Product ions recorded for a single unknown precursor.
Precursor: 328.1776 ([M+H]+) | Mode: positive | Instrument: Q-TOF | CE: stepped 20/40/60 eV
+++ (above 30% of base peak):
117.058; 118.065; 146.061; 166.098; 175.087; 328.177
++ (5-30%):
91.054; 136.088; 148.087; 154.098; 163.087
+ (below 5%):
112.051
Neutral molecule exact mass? 327.1695. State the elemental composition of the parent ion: C17H22N5O2+. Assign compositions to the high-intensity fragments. 175.087 C10H11N2O+, 166.098 C8H12N3O+, 146.061 C9H8NO+, 118.065 C8H8N+, 117.058 C8H7N+. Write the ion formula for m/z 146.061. C9H8NO+. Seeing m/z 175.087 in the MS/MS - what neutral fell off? C7H11N3O. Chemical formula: C17H21N5O2. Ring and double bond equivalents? 10. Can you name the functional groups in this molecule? amide; pyridine. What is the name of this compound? 2-cyclopropyl-N-{[(2S,3S)-2-(5-methyl-4H-1,2,4-triazol-3-yl)oxolan-3-yl]methyl}pyridine-3-carboxamide. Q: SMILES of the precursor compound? Cc1nnc(C2OCCC2CNC(=O)c2cccnc2C2CC2)[nH]1.
